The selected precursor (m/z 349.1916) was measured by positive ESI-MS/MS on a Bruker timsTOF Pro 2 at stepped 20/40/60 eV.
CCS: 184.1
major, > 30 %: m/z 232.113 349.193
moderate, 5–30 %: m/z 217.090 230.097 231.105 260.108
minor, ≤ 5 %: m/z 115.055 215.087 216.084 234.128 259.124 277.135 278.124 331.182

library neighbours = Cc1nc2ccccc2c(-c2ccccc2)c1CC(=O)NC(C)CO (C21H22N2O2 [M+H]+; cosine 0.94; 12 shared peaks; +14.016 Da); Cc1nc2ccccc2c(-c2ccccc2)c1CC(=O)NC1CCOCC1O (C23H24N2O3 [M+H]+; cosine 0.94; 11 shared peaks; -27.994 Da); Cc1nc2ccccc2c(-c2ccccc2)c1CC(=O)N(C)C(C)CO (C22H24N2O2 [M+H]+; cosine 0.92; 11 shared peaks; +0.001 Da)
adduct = [M+H]+
neutral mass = 348.1838
formula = C22H24N2O2
fragments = 260.108 C18H14NO+; 232.113 C17H14N+; 231.105 C17H13N+; 230.097 C17H12N+; 217.090 C16H11N+
smiles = Cc1nc2ccccc2c(-c2ccccc2)c1CC(=O)NC(C)CCO
